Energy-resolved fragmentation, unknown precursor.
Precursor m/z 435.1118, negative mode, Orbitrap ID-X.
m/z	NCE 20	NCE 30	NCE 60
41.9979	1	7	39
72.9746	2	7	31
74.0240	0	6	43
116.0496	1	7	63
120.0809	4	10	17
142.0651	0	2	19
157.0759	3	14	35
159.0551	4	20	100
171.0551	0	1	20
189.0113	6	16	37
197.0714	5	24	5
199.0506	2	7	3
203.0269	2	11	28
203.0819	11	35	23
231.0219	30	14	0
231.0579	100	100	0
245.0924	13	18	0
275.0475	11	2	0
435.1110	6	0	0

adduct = [M-H]-
formula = C22H20N4O4S
class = Carboxylic acids and derivatives
smiles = O=C(CCSc1nc(=O)c2ccccc2[nH]1)NC(Cc1c[nH]c2ccccc12)C(=O)O
